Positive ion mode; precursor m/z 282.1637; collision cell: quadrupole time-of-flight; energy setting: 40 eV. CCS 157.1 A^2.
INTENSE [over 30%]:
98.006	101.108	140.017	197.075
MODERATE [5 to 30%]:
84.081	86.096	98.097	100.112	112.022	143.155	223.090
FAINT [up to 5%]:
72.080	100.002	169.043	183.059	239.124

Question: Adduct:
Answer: [M+H]+
Question: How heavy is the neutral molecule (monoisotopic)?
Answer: 281.1562
Question: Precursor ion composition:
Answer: C14H24N3OS+
Question: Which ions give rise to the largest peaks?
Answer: 197.075 C9H13N2OS+, 140.017 C6H6NOS+, 112.022 C5H6NS+, 101.108 C5H13N2+, 98.006 C4H4NS+
Question: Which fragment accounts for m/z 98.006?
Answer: C4H4NS+
Question: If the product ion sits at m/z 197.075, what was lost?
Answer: C5H11N
Question: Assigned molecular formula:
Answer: C14H23N3OS
Question: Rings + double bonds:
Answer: 5
Question: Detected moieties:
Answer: amide; tertiary amine; thiazole
Question: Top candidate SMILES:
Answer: CC(C)N1CCCN(C(=O)CCc2cncs2)CC1
